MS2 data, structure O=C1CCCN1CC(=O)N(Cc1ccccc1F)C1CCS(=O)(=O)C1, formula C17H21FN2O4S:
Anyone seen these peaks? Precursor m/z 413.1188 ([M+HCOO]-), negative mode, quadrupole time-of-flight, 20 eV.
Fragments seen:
(131.0367;6)
(144.0464;4)
(188.0846;6)
(207.1252;6)
(207.1415;5)
(229.0942;4)
(229.0989;4)
(249.1054;100)
(250.1329;5)
(316.1455;4)
Collision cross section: 193.9
